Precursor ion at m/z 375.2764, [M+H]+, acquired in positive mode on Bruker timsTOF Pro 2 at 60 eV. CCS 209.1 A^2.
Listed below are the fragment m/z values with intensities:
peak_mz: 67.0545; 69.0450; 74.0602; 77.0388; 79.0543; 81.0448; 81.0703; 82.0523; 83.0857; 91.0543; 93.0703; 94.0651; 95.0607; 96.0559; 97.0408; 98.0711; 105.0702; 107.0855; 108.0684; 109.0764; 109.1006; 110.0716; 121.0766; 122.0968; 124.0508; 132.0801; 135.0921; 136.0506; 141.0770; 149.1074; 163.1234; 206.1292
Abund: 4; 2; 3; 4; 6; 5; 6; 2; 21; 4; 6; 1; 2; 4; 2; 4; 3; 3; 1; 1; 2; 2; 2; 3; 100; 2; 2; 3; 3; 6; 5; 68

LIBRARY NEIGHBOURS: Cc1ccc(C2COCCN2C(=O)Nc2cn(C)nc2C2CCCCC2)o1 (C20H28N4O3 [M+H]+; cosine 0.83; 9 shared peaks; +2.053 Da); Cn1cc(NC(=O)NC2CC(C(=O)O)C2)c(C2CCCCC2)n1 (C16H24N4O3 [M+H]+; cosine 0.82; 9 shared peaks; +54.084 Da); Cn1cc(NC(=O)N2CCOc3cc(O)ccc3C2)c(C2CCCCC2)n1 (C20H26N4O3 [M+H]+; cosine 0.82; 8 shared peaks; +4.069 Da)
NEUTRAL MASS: 374.2682
FORMULA: C21H34N4O2
FRAGMENTS: 206.1292 C11H16N3O+, 124.0508 C5H6N3O+, 83.0857 C6H11+
SMILES: Cn1cc(NC(=O)NC2CCOC3(CCCCC3)C2)c(C2CCCCC2)n1
